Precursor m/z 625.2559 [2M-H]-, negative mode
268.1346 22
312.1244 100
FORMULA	C18H19NO4
PRECURSOR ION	C36H37N2O8-
FRAGMENTS	312.1244 C18H18NO4-; 268.1346 C17H18NO2-
SMILES	Cc1cc(C(=O)O)oc1C(=O)NCC(c1ccccc1)C1CC1
INSTRUMENT	Bruker timsTOF Pro 2
COLLISION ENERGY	20 eV
CCS	254.8
